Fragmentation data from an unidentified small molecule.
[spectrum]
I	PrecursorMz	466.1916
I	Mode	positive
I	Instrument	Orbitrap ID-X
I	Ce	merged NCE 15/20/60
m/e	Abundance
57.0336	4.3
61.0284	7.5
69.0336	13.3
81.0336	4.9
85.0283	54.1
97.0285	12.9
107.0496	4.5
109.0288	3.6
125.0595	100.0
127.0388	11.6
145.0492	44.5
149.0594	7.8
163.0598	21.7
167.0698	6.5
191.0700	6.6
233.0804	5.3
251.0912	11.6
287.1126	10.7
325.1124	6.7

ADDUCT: [M+NH4]+
FORMULA: C19H28O12
SMILES: Cc1cc(O)cc(OC2OC(COC3OC(CO)C(O)C(O)C3O)C(O)C(O)C2O)c1
NAME: Orcinol gentiobioside
